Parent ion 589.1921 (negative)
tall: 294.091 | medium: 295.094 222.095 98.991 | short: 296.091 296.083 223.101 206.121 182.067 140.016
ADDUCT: [2M-H]-
FORMULA: C13H17N3O3S
SMILES: Cc1nnsc1C(=O)N1C(C(=O)O)CC2CCCCC21
INSTRUMENT: Bruker timsTOF Pro 2
COLLISION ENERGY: stepped 20/40/60 eV
CCS: 231.2
